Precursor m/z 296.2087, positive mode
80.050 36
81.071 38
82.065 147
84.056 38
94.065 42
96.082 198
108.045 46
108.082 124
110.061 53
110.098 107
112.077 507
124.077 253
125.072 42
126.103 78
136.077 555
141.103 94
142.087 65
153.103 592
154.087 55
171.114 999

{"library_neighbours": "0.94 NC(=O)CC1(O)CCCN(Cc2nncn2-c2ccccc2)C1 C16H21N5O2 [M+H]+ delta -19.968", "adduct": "[M+H]+", "neutral_mass": "295.2008", "formula": "C14H25N5O2", "rdbe": "5", "smiles": "n1(CCC)c(C)nnc1CN1CCCC(O)(CC(N)=O)C1", "instrument": "Bruker timsTOF Pro 2", "collision_energy": "40 eV", "ccs": "169.1"}
